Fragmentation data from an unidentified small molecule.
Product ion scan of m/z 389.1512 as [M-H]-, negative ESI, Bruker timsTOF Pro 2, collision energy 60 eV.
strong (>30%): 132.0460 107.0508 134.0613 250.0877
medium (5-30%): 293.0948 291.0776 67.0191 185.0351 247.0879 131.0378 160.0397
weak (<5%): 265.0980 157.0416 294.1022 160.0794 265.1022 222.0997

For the [M-H]- case the neutral comes to 389.1512 + 1.0073 = 390.1585 Da.
With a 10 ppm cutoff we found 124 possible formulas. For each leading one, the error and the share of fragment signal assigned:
C16H22N8O2S -0.4 ppm, 100%
C23H22N2O4 +1.3 ppm, 100%
C13H20F2N8O4 +2.4 ppm, 100%
C15H26N4O6S +3.0 ppm, 99%
Parsimony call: C23H22N2O4 (+1.3 ppm, RDBE 14) beats C16H22N8O2S, which covers the fragments equally but needs more heteroatom kinds.
Identify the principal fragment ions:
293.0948 C17H13N2O3-, loss of C6H8O
250.0877 C16H12NO2-, loss of C7H9NO2
247.0879 C16H11N2O-, loss of C7H10O3
134.0613 C8H8NO-, loss of C15H13NO3
132.0460 C8H6NO-, loss of C15H15NO3
107.0508 C7H7O-, loss of C16H14N2O3
67.0191 C4H3O-, loss of C19H18N2O3
Conclusion: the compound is Cc1ccc(C(=O)NC2CCOc3c(C)cccc32)cc1NC(=O)c1ccco1, formula C23H22N2O4.
